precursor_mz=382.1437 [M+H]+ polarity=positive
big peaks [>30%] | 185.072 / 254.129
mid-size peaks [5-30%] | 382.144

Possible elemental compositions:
C11H22F3N3O8 (+1.4 ppm), C20H20ClN5O (+2.1 ppm), C14H22ClF2N5O3 (-3.9 ppm), C15H26ClFN3O3P (-5.3 ppm); 109 CHNOPSFCl formulas within 10 ppm
Elemental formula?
C20H20ClN5O
Determine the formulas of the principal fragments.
254.129 C15H16N3O+
Substructures:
amide, benzene ring, pyridine, piperazine, pyrazole, aryl chloride
Which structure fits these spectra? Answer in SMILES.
Cc1nn(-c2ccccc2)cc1C(=O)N1CCN(c2ccncc2Cl)CC1
Can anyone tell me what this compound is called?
1-(3-chloropyridin-4-yl)-4-(3-methyl-1-phenyl-1H-pyrazole-4-carbonyl)piperazine
Instrument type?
Bruker timsTOF Pro 2
Which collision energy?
40 eV
Collision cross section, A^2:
197.9
